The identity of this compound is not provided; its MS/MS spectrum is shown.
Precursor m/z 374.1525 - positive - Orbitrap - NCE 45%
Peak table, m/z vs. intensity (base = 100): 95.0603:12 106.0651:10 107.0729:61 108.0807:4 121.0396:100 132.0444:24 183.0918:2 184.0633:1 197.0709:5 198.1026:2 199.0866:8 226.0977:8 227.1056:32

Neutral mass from [M+H]+: 374.1525 - 1.0073 = 373.1452 Da.
45 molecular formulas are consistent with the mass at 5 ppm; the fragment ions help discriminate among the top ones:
C12H20FN9O2S +2.0 ppm, 98%
C19H23N3O3S -2.1 ppm, 100%
C17H17F2N7O -2.8 ppm, 100%
C19H20FN3O4 +3.9 ppm, 100%
No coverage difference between C19H23N3O3S and C17H17F2N7O was observed; formula = C19H23N3O3S (-2.1 ppm, RDBE 10).
Annotated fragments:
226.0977 C13H12N3O+, loss of C6H12O2S
197.0709 C12H9N2O+, loss of C7H15NO2S
132.0444 C8H6NO+, loss of C11H18N2O2S
121.0396 C6H5N2O+, loss of C13H19NO2S
107.0729 C7H9N+, loss of C12H15N2O3S
106.0651 C7H8N+, loss of C12H16N2O3S
95.0603 C5H7N2+, loss of C14H17NO3S
Cleaved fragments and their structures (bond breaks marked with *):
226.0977 *Cc1cccc(NC(=O)Nc2cccnc2)c1
132.0444 *Cc1cccc(NC(*)=O)c1
121.0396 *C(=O)Nc1cccnc1
107.0729 *Cc1cccc(N*)c1
Taken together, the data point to O=C(Nc1cccnc1)Nc1cccc(CS(=O)(=O)C2CCCCC2)c1 (C19H23N3O3S).
